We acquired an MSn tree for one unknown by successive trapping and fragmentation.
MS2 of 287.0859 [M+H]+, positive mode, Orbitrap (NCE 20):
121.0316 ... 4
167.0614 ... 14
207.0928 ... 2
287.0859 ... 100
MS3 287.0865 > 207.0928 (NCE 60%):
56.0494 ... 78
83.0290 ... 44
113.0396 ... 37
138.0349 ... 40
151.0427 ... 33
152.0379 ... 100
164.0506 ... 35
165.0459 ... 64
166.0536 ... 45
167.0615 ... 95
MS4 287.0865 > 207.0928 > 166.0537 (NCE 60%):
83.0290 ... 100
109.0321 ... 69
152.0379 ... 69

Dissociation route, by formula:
C12H16FN2O3S+ -(CH4O2S)-> C11H12FN2O+ -(C3H5)-> C8H7FN2O+
Q: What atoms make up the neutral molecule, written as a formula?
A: C12H15FN2O3S
Q: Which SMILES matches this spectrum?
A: CC(CS(C)(=O)=O)N(C)c1nc2c(F)cccc2o1
